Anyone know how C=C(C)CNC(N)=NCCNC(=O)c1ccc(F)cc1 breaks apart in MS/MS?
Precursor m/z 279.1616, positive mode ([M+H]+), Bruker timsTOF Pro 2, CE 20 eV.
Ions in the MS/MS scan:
    72.0813/2
    114.1035/13
    123.0248/6
    166.0671/100
    176.0878/3
    183.0938/17
    208.0891/10
    262.1352/25
    279.1616/96
